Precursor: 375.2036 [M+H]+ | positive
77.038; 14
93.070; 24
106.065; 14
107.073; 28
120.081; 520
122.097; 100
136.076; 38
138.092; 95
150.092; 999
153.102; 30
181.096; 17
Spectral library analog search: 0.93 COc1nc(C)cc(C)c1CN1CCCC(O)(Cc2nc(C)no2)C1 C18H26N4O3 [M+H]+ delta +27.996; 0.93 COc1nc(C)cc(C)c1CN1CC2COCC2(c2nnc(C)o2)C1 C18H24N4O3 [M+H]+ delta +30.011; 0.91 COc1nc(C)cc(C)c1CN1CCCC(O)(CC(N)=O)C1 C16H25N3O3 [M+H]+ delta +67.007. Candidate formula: C19H26N4O4. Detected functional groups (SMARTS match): amide, imide, methoxy, urea, pyridine. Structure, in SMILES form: COc1nc(C)cc(C)c1CNC(=O)CN1C(=O)NC2(CCCCC2)C1=O. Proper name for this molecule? 2-{2,4-dioxo-1,3-diazaspiro[4.5]decan-3-yl}-N-[(2-methoxy-4,6-dimethylpyridin-3-yl)methyl]acetamide. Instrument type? Bruker timsTOF Pro 2. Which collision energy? 40 eV. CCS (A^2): 189.8.
